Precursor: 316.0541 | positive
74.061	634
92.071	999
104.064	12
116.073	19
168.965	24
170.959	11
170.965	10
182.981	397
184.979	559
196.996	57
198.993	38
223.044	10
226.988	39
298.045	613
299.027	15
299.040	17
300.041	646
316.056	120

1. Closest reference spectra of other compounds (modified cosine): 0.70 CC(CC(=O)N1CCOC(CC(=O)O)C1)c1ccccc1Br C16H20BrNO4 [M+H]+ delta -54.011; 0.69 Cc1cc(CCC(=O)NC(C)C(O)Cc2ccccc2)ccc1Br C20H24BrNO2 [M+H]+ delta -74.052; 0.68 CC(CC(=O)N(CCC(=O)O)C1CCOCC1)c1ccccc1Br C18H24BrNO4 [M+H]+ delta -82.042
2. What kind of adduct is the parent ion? [M+H]+
3. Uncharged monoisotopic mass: 315.0470
4. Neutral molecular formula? C13H18BrNO3
5. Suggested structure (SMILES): CC(CC(=O)NC(CO)CO)c1ccccc1Br
6. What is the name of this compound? 3-(2-bromophenyl)-N-(1,3-dihydroxypropan-2-yl)butanamide
7. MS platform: Bruker timsTOF Pro 2
8. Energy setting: 20 eV
9. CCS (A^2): 157.6
